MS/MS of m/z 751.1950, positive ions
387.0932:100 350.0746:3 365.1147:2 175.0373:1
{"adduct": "[2M+Na]+", "neutral_mass": "364.1035", "formula": "C18H15F3N2O3", "precursor_ion": "C36H30F6N4NaO6+", "instrument": "Bruker timsTOF Pro 2", "collision_energy": "stepped 20/40/60 eV", "ccs": "253.1"}
